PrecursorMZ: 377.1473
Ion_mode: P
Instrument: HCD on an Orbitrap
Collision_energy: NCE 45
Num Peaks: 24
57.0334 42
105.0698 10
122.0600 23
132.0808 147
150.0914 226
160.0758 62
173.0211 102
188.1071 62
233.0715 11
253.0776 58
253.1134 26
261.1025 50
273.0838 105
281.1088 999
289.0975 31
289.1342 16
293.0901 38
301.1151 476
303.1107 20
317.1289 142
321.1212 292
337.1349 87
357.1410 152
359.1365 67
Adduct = [M+H]+
Formula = C20H19F3N2O2
Smiles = CCC(=O)N1CCCc2ccc(NC(=O)c3ccccc3C(F)(F)F)cc21
